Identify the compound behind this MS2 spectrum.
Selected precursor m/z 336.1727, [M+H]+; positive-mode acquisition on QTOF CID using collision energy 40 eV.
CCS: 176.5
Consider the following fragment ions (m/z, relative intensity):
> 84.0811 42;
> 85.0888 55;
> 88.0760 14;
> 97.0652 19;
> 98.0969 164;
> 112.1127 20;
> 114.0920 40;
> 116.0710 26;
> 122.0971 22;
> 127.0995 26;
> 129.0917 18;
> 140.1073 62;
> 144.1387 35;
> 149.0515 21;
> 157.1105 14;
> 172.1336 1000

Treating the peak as [M+H]+ leaves a neutral of 336.1727 - 1.0073 = 335.1654 Da.
37 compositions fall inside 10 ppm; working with C17H22FN3O3 (+2.7 ppm; RDBE 8).
Peak-by-peak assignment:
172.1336 C9H18NO2+, loss of C8H5FN2O
140.1073 C8H14NO+, loss of C9H9FN2O2
98.0969 C6H12N+, loss of C11H11FN2O3
85.0888 C5H11N+, loss of C12H12FN2O3
84.0811 C5H10N+, loss of C12H13FN2O3
Record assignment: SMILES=COCC1CN(Cc2nc(-c3ccccc3F)no2)CC(C)(C)O1; formula=C17H22FN3O3
